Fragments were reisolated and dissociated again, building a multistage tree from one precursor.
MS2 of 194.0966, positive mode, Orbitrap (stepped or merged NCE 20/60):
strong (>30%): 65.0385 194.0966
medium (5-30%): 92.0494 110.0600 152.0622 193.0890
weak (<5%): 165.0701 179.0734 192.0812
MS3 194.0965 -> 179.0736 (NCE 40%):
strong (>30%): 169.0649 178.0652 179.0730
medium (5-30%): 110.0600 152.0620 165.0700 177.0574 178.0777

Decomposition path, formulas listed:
C14H12N+ -(CH3)-> C13H9N+
- In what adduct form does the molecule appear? [M+H]+
- Elemental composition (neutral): C14H11N
- Class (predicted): Organoheterocyclic compounds > Pyridines and derivatives > Methylpyridines
- Known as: MPEP
- Proposed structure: Cc1cccc(C#Cc2ccccc2)n1
